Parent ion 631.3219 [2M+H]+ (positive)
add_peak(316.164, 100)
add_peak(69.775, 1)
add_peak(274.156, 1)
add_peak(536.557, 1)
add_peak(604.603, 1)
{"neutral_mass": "315.1583", "formula": "C17H21N3O3", "smiles": "Cc1ccc(C(=O)NCc2nnc(C3CCCOC3)o2)c(C)c1", "instrument": "Bruker timsTOF Pro 2", "collision_energy": "20 eV", "ccs": "241.7"}
